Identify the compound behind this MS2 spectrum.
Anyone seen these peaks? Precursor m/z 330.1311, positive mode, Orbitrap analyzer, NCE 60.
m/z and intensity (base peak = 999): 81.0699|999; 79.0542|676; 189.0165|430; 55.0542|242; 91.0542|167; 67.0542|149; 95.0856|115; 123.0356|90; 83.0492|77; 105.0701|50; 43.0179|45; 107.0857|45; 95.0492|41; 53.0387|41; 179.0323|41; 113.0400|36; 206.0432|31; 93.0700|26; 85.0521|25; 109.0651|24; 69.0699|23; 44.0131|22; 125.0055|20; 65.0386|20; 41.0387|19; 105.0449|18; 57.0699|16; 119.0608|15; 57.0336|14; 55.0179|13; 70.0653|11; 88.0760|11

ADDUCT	[M+H]+
FORMULA	C16H18F3NO3
SMILES	O=C(NC1CCC12CCOCC2)c1cccc(OC(F)(F)F)c1
